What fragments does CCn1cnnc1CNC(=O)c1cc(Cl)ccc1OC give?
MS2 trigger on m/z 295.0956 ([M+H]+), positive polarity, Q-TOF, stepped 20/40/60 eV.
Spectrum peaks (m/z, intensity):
strong (>30%): 169.006
medium (5-30%): 77.039 110.072 111.000 125.988 153.983 295.096
weak (<5%): 75.023 97.992
